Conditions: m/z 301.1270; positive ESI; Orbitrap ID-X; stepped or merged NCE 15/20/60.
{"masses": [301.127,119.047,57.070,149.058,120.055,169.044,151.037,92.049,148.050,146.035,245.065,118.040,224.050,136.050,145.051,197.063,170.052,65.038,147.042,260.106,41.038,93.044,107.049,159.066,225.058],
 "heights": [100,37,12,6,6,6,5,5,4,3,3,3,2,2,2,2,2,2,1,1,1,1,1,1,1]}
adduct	[M+H]+
neutral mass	300.1198
formula	C13H15F3N4O
rdbe	7
groups	amide, pyridine, pyrazole, trifluoromethyl
smiles	CC(C)(C)C(NC(=O)c1ccnc2[nH]ncc12)C(F)(F)F
